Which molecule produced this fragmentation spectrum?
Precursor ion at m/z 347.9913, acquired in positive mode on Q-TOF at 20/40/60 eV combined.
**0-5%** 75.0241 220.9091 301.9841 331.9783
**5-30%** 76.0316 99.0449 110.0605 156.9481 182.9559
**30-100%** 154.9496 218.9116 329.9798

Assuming [M+H]+, subtracting the adduct gives 347.9913 - 1.0073 = 346.9840 Da for the neutral.
The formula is C12H14BrNO4S (+3.8 ppm, RDBE 6).
Annotated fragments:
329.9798 C12H13BrNO3S+, loss of water (H2O)
218.9116 C6H4BrO2S+, loss of C6H11NO2
154.9496 C6H4Br+, loss of C6H11NO4S
110.0605 C6H8NO+, loss of C6H7BrO3S
99.0449 C5H7O2+, loss of C7H8BrNO2S
76.0316 C6H4+, loss of C6H11BrNO4S
75.0241 C6H3+, loss of C6H12BrNO4S
Which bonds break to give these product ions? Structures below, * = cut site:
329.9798 *C(=O)C1CC(N(C)S(=O)(=O)c2ccc(Br)cc2)C1
218.9116 *S(=O)(=O)c1ccc(Br)cc1
154.9496 *c1ccc(Br)cc1
110.0605 *C(=O)C1CC(N(*)C)C1
We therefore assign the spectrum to O=S(=O)(c1ccc(Br)cc1)N(C)C1CC(C(=O)O)C1, a compound of formula C12H14BrNO4S.
